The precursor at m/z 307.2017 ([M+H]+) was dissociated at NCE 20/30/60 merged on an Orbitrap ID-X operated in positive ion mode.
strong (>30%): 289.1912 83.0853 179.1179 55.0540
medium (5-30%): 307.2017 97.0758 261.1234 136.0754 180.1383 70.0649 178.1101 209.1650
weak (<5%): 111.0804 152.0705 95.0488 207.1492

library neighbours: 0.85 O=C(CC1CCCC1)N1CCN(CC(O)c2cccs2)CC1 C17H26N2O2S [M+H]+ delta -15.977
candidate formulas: C17H26N2O3 (+0.3 ppm), C15H28F2N2S (+1.0 ppm), C11H27N6O2P (+3.6 ppm); 6 CHNOPSFCl formulas within 5 ppm
formula: C17H26N2O3
precursor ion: C17H27N2O3+
fragments: 289.1912 C17H25N2O2+, 180.1383 C11H18NO+, 179.1179 C10H15N2O+, 136.0754 C8H10NO+, 97.0758 C5H9N2+, 83.0853 C6H11+, 70.0649 C4H8N+, 55.0540 C4H7+
neutral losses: H2O (water) to 289.1912
smiles: c1coc(C(O)CN2CCN(C(=O)C3CCCCC3)CC2)c1
